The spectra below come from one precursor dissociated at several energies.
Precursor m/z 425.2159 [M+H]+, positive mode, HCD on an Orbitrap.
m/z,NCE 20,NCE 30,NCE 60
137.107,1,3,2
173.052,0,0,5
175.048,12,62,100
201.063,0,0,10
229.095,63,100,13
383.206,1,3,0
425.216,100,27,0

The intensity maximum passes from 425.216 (C21H28F3N4O2+) at low energy to 175.048 (C7H6F3N2+) at high energy.
Base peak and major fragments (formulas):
229.095 C11H12F3N2+; 201.063 C9H8F3N2+; 175.048 C7H6F3N2+
Composition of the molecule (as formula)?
C21H27F3N4O2
Q: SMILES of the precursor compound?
N1(c2cccc(C(F)(F)F)n2)CCC(OCC#CCN2CCN(C(C)=O)CC2)CC1
